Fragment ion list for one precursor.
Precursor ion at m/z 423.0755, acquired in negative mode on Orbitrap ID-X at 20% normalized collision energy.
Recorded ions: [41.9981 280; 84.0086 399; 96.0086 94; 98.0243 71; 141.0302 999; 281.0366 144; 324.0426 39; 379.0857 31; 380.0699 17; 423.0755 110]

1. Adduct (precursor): [M-H]-
2. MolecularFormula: C18H15F3N4O3S
3. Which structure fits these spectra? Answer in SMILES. Cc1nn(-c2cccc(C(F)(F)F)c2)c2sc(C(=O)NCC3CNC(=O)O3)cc12
